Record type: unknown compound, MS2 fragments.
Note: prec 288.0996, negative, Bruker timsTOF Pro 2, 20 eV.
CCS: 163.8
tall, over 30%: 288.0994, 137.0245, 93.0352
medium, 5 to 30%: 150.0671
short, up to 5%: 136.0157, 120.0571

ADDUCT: [M-H]-
NEUTRAL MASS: 289.1063
PRECURSOR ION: C14H14N3O4-
FORMULA: C14H15N3O4
SMILES: c1cc(OCCNC(=O)c2cnn(C)c2)ccc1C(=O)O
